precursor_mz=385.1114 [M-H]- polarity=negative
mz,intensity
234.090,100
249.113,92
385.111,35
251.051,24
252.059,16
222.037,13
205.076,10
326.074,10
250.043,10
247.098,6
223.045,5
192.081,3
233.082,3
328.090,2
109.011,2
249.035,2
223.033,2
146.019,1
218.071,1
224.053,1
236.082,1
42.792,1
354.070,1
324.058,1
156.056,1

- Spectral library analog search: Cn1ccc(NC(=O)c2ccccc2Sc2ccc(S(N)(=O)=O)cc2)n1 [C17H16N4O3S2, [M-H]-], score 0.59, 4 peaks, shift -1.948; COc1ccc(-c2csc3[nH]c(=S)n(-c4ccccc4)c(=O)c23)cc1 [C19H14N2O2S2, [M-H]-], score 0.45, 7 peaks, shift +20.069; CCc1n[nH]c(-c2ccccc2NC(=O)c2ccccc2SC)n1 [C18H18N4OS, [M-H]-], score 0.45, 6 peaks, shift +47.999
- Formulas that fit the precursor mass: C13H23F5O5S (+0.1 ppm), C15H15FN10S (+0.2 ppm), C17H18F4N4S (-0.4 ppm), C14H28ClN2O4PS (-2.4 ppm), C22H18N4OS (-3.8 ppm); 72 CHNOPSFCl formulas within 5 ppm
- Anyone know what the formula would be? C22H18N4OS
- Any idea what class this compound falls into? Organosulfur compounds > Thioethers > Aryl thioethers
- What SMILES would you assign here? CNC(=O)c1ccccc1Sc1ccc2c(C=Cc3ccccn3)n[nH]c2c1
- Title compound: Axitinib
- Instrument: Orbitrap ID-X, MSn scans merged into one pseudo-MS2
- Collision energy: merged NCE 20/40/45/60
